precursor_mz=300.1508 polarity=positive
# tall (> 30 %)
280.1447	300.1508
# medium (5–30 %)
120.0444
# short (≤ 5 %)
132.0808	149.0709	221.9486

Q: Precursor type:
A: [M+H]+
Q: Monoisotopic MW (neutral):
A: 299.1434
Q: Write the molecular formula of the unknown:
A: C17H18FN3O
Q: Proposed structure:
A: Cc1ccc(C(=O)N2CCC(F)(c3cccnc3)CC2)cn1
Q: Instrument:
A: Orbitrap ID-X
Q: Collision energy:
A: 15% (normalized)
